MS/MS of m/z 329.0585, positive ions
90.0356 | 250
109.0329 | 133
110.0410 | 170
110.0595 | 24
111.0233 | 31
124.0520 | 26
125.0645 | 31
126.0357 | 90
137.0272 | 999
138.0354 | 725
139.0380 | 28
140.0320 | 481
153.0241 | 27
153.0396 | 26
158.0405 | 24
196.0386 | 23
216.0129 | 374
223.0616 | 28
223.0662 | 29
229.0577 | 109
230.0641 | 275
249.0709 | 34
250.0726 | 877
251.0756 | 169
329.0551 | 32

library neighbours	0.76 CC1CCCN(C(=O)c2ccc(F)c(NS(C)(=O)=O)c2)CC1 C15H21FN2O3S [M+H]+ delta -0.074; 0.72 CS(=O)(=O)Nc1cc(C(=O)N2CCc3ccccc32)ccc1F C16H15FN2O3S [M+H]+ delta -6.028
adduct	[M+H]+
formula	C11H12F4N2O3S
precursor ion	C11H13F4N2O3S+
groups	amide, aniline nitrogen, sulfonamide, benzene ring, trifluoromethyl, aryl fluoride
smiles	CN(CC(F)(F)F)C(=O)c1ccc(F)c(NS(C)(=O)=O)c1
instrument	Bruker timsTOF Pro 2
collision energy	40 eV
ccs	164.4
